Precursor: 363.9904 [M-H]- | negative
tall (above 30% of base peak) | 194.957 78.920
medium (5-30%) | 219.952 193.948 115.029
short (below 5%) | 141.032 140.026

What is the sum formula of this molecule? C15H10BrF2N3O. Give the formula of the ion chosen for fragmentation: C15H9BrF2N3O-. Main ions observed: 219.952 C8H3BrN3-, 194.957 C7H4BrN2-, 193.948 C7H3BrN2-, 115.029 C7H3N2-, 78.920 Br-. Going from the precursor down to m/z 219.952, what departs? C7H6F2O. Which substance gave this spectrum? 5-bromo-N-[(2,5-difluorophenyl)methyl]-1H-pyrrolo[2,3-b]pyridine-3-carboxamide. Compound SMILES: O=C(NCc1cc(F)ccc1F)c1c[nH]c2ncc(Br)cc12. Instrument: Bruker timsTOF Pro 2. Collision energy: 60 eV. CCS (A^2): 174.8.
